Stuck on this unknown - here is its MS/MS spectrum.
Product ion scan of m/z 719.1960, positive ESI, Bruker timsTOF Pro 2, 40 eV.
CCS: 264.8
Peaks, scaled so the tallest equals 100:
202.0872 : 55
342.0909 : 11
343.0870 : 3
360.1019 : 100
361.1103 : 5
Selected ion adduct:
[2M+H]+
Which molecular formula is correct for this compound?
C17H17N3O4S
Structure, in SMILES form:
O=C(NCc1nc(C(=O)O)cs1)c1cccc(CN2CCCC2=O)c1
